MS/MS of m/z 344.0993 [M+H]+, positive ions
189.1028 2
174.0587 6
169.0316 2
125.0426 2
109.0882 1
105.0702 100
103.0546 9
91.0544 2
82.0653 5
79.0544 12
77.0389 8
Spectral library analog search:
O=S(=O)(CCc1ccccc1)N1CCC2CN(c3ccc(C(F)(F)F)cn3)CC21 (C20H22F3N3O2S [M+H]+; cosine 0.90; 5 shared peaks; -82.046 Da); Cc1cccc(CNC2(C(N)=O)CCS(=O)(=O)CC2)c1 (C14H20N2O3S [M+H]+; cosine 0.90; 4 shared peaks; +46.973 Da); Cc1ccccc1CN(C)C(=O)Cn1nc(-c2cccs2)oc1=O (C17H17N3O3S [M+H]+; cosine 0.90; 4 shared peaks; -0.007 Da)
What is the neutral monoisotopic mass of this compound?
343.0912
Neutral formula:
C15H21NO4S2
Fragment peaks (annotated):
105.0702 C8H9+; 103.0546 C8H7+; 79.0544 C6H7+
Neutral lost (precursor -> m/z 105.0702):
C7H13NO4S2
Which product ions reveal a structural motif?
77.0389 = phenyl
Calc. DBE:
6
Present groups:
sulfone; sulfonamide; benzene ring
Molecular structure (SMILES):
Cc1ccc(S(=O)(=O)N(C2CC2)C2CCS(=O)(=O)C2)c(C)c1
Identified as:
N-cyclopropyl-N-(1,1-dioxo-1lambda6-thiolan-3-yl)-2,4-dimethylbenzene-1-sulfonamide
MS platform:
Bruker timsTOF Pro 2
CE:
40 eV
Collision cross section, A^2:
168.7
